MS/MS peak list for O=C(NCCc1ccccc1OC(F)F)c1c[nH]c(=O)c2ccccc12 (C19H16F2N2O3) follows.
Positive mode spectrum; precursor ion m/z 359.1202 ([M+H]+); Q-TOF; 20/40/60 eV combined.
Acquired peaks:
# Small, ≤ 5 %
120.0815 117.0344 116.0501
# Medium, 5–30 %
359.1206 [C19H17F2N2O3+] 144.0452 89.0390 [C7H5+]
# Large, > 30 %
172.0401 148.0761 [C9H10NO+]
Collision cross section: 178.9
